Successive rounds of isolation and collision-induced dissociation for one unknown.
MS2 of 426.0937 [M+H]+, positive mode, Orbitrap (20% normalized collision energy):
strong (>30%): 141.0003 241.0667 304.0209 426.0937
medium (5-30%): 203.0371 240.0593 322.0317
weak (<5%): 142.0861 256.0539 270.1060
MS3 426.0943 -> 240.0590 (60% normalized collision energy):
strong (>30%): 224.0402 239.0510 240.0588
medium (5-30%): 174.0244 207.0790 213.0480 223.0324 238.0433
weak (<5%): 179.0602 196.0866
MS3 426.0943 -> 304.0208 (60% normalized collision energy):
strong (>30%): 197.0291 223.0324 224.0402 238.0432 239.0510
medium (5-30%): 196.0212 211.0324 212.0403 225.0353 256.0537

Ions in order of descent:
C21H20N3O3S2+ -(C8H10O3S)-> C13H10N3S+
C21H20N3O3S2+ -(C8H10O)-> C13H10N3O2S2+
FORMULA	C21H19N3O3S2
SMILES	CCOc1ccccc1S(=O)(=O)Nc1cccc(-c2nc3cccnc3s2)c1C
